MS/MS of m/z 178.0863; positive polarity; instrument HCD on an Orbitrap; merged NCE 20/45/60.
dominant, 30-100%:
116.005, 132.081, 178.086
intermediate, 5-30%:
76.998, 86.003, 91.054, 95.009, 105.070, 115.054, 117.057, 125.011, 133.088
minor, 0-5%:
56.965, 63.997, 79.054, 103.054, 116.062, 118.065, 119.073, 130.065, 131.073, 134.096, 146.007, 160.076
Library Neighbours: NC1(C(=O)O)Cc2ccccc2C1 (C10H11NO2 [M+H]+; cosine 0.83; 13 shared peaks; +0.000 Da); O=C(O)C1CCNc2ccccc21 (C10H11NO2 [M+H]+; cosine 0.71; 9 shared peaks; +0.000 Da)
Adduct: [M+H]+
Neutral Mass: 177.0790
Formula: C10H11NO2
Rdbe: 6
Smiles: O=C(O)Cc1ccc2c(c1)NCC2
